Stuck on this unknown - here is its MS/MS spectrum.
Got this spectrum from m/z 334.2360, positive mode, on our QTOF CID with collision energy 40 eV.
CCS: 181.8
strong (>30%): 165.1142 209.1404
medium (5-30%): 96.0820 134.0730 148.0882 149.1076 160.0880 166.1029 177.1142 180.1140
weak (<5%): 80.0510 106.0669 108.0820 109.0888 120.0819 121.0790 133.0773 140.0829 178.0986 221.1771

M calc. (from [M+H]+): 334.2360 - 1.0073 = 333.2287 Da
14 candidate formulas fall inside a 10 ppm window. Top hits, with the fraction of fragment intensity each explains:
C18H30F3NO +2.3 ppm, 48%
C16H27N7O +3.0 ppm, 93%
C16H35N3S2 +4.5 ppm, 42%
C15H31N3O5 +7.1 ppm, 68%
Formula C16H27N7O matches the most product ion signal (+3.0 ppm, 7 rings plus double bonds).
Working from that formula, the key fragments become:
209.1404 C10H17N4O+, loss of C6H11N3
177.1142 C9H13N4+, loss of C7H15N3O
165.1142 C8H13N4+, loss of C8H15N3O
148.0882 C8H10N3+, loss of C8H18N4O
96.0820 C6H10N+, loss of C10H18N6O
The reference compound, COCc1n[nH]c(C2CCCCN2Cc2ncnn2C(C)(C)C)n1, has the formula C16H27N7O.
